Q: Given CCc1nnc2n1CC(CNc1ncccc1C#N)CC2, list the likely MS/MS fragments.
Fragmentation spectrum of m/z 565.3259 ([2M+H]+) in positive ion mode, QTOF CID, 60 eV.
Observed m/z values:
Ion m/z	norm. int.	Annotation
132.0560	13	C7H6N3+
152.1190	7	C8H14N3+
164.1188	25	C9H14N3+
172.0878	3	C10H10N3+
283.1674	100	C15H19N6+
Collision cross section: 225.4
